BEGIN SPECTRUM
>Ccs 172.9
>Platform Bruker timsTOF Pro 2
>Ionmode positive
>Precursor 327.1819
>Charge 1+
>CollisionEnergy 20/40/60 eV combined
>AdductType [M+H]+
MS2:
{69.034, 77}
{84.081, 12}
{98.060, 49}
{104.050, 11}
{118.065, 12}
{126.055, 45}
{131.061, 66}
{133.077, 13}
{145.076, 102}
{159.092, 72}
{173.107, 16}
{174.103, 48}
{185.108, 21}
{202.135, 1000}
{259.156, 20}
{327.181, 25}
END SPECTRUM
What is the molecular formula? C18H22N4O2
Compute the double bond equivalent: 10
Can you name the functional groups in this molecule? amide; aniline nitrogen; nitrile; benzene ring
What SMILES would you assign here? N#Cc1ccccc1N1CCCN(C(=O)CNC(=O)C2CC2)CC1
